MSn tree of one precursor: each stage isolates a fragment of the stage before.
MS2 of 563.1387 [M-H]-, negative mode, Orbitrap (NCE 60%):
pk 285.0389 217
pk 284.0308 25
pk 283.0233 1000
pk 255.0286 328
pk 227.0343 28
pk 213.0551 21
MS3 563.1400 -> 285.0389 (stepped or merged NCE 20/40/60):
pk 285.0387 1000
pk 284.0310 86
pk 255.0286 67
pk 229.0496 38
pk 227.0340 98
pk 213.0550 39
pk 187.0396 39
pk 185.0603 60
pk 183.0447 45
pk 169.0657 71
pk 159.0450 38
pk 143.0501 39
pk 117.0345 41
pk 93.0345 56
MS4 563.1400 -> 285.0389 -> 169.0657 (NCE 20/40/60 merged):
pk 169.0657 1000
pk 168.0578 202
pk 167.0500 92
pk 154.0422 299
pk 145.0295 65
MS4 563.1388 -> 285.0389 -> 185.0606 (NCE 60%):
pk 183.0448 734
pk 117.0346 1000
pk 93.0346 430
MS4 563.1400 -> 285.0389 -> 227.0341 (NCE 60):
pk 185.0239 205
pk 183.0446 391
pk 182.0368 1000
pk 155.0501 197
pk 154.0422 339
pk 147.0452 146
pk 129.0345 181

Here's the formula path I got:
C26H27O14- -(C11H18O8)-> C15H9O6- -(C2H2O2)-> C13H7O4-
Question: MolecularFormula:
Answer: C26H28O14
Question: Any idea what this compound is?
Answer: Kaenpferol 3-xyloside 7-rhamnoside
Question: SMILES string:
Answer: CC1OC(Oc2cc(O)c3c(=O)c(OC4OCC(O)C(O)C4O)c(-c4ccc(O)cc4)oc3c2)C(O)C(O)C1O
